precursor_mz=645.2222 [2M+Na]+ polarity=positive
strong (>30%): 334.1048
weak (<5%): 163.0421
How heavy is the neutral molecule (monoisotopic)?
311.1158
What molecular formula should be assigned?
C18H17NO4
Peak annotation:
334.1048 C18H17NNaO4+
Give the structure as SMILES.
O=C(NCC1Cc2ccccc2O1)c1cccc2c1OCCO2
Which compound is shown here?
N-[(2,3-dihydro-1-benzofuran-2-yl)methyl]-2,3-dihydro-1,4-benzodioxine-5-carboxamide
Which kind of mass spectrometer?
Bruker timsTOF Pro 2
Which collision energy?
60 eV
Collision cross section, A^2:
247.3
